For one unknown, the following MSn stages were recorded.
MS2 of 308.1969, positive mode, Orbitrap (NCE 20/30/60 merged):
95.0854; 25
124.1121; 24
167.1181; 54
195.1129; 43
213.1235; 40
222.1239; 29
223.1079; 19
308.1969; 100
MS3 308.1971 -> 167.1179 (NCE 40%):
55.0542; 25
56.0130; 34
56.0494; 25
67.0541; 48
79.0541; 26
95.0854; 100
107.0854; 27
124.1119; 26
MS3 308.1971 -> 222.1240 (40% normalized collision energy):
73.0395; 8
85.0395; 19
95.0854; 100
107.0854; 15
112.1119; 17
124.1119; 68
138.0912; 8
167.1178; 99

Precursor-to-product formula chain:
C16H26N3O3+ -(C7H11NO2)-> C9H15N2O+
C16H26N3O3+ -(C5H10O)-> C11H16N3O2+
Adduct: [M+H]+
Formula: C16H25N3O3
Smiles: N1C(=O)N(CC(=O)NC2CCCC2)C(=O)C12CCCCC2C
